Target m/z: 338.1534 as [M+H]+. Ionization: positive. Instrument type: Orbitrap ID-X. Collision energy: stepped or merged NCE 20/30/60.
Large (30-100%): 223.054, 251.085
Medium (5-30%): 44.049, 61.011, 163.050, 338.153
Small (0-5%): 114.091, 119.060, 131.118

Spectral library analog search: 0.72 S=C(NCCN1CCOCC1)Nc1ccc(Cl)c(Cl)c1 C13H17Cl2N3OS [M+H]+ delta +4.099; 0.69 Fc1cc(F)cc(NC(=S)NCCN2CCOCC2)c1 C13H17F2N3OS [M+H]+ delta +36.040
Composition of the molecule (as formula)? C16H23N3O3S
From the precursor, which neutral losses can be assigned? C4H9NO (morpholine) to 251.085
What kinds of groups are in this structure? ester; tertiary amine; aniline nitrogen; benzene ring; morpholine
SMILES: CCOC(=O)c1ccc(NC(=S)NCCN2CCOCC2)cc1
Identity: ethyl 4-({[2-(morpholin-4-yl)ethyl]carbamothioyl}amino)benzoate
